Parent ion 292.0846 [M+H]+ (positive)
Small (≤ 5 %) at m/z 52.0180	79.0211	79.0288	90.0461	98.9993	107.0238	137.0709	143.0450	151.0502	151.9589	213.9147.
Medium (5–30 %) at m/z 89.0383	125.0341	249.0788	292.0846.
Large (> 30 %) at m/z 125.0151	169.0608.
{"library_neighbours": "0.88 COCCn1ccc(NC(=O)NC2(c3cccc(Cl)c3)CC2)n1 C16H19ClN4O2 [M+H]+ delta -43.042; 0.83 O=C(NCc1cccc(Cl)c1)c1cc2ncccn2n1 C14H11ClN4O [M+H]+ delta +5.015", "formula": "C14H14ClN3O2", "fragments": "125.0341 C5H5N2O2+; 125.0151 C7H6Cl+; 89.0383 C7H5+", "rdbe": "9", "smiles": "O=C(NCc1ccc(Cl)cc1)c1cn2c(n1)COCC2", "name": "N-[(4-chlorophenyl)methyl]-5H,6H,8H-imidazo[2,1-c][1,4]oxazine-2-carboxamide", "instrument": "Orbitrap ID-X", "collision_energy": "stepped or merged NCE 20/30/60"}
